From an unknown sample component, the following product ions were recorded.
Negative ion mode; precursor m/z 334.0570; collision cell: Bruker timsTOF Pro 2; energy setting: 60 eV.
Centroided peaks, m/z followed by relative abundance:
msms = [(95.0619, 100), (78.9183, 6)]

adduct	[M-H]-
neutral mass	335.0633
precursor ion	C15H17BrN3O-
fragments	95.0619 C5H7N2-, 78.9183 Br-
formula	C15H18BrN3O
rdbe	8
smiles	Cc1cc(C)n(C(C)CC(=O)Nc2ccc(Br)cc2)n1
